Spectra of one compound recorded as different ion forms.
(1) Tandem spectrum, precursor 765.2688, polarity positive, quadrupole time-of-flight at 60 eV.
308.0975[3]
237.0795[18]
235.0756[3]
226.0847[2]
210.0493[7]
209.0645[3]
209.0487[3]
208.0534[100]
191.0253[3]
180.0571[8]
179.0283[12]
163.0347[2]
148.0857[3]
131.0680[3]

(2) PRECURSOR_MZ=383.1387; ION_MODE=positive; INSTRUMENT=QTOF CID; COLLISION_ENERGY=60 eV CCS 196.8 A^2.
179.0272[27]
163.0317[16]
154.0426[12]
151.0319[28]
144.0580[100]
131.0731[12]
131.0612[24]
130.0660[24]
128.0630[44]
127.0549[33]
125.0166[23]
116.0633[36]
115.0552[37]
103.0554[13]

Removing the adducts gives 382.1308 from 765.2688 as [2M+H]+; 382.1314 from 383.1387 as [M+H]+.
- Which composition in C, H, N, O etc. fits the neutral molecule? C19H19ClN6O
- Assigned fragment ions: from the [M+H]+ precursor, 151.0319 C9H8Cl+; 128.0630 C10H8+; 127.0549 C10H7+; 116.0633 C9H8+; 115.0552 C9H7+
- Tentative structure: c1(-n2nnnc2CNC(=O)C2CNCC2c2ccc(Cl)cc2)ccccc1
